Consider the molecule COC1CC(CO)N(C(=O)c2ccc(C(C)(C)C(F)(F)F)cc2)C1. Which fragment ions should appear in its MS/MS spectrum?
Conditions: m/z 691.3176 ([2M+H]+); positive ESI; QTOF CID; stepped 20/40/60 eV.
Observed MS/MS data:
114.092	9	C6H12NO+
215.068	29	C11H10F3O+
328.152	6	C17H21F3NO2+
346.163	100	C17H23F3NO3+
Ion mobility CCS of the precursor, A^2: 249.0
